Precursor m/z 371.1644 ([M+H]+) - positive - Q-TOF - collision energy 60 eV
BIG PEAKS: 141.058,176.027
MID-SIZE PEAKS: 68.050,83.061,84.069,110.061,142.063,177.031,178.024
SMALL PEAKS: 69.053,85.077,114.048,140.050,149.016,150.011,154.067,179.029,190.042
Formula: C20H23ClN4O
Smiles: Cc1noc(C)c1CN1CCN(Cc2ccc(Cl)c3cccnc23)CC1
Name: 5-chloro-8-({4-[(3,5-dimethyl-1,2-oxazol-4-yl)methyl]piperazin-1-yl}methyl)quinoline
